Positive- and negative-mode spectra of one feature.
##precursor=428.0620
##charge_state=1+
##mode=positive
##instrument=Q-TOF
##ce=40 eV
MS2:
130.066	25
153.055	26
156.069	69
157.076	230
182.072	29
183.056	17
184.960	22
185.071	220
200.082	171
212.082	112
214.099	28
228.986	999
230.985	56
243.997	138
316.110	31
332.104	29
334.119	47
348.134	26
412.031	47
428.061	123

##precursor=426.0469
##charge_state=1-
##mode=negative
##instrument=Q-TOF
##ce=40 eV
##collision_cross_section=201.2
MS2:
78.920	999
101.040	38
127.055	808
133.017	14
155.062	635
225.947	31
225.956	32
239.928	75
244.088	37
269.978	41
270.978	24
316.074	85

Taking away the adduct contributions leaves 427.0547 from 428.0620 as [M+H]+, 427.0542 from 426.0469 as [M-H]-.
1. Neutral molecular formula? C20H18BrN3O3
2. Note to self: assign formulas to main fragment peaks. from the [M-H]- precursor, 269.978 C10H9BrNO3-, 155.062 C10H7N2-, 101.040 C8H5-, 78.920 Br-
3. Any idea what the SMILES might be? COc1cc(Br)c(CNC(=O)c2cnnc(-c3ccccc3)c2)cc1OC
4. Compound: N-[(2-bromo-4,5-dimethoxyphenyl)methyl]-6-phenylpyridazine-4-carboxamide
